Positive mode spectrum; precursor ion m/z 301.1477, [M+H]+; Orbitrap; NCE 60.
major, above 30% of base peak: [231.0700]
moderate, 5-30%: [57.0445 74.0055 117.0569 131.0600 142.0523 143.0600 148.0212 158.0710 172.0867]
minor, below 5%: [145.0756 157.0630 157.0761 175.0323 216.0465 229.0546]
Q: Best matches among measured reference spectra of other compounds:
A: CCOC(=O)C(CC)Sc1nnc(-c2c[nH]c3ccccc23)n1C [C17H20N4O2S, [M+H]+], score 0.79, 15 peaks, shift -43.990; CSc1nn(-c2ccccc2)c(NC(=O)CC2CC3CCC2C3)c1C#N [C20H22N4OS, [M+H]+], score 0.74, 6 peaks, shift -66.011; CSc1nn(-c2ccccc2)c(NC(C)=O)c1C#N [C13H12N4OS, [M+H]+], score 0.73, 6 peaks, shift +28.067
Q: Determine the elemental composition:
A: C16H20N4S
Q: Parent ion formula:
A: C16H21N4S+
Q: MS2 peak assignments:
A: 231.0700 C11H11N4S+; 216.0465 C10H8N4S+; 117.0569 C8H7N+
Q: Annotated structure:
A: CC(C)CCSc1nnc(-c2c[nH]c3ccccc23)n1C
